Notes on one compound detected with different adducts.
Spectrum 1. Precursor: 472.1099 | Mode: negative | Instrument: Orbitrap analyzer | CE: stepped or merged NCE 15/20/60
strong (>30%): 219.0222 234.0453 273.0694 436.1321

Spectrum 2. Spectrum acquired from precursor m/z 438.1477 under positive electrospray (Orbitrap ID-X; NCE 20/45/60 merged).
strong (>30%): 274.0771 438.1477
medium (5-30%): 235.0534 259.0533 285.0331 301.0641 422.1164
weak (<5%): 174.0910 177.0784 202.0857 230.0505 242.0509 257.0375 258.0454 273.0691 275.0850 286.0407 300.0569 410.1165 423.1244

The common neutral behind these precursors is 437.1405 from 472.1099 as [M+Cl]-; 437.1404 from 438.1477 as [M+H]+.
1. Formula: C23H23N3O4S
2. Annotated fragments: from the [M+H]+ precursor, 422.1164 C22H20N3O4S+, 301.0641 C15H13N2O3S+, 285.0331 C14H9N2O3S+, 274.0771 C14H14N2O2S+, 259.0533 C13H11N2O2S+
3. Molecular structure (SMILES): CCOc1ccccc1NC(=O)Cc1csc2nc(-c3ccc(OC)c(OC)c3)cn12
4. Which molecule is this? 2-[6-(3,4-DIMETHOXYPHENYL)IMIDAZO[2,1-B][1,3]THIAZOL-3-YL]-N-(2-ETHOXYPHENYL)ACETAMIDE
